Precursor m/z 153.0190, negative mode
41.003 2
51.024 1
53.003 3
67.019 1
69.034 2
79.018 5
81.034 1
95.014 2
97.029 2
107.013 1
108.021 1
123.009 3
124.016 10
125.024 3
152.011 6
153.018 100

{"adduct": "[M-H]-", "neutral_mass": "154.0266", "formula": "C7H6O4", "precursor_ion": "C7H5O4-", "smiles": "O=Cc1cc(O)c(O)c(O)c1", "name": "3,4,5-Trihydroxybenzaldehyde", "instrument": "Orbitrap ID-X, MSn scans merged into one pseudo-MS2", "collision_energy": "merged NCE 20/40/45/60"}
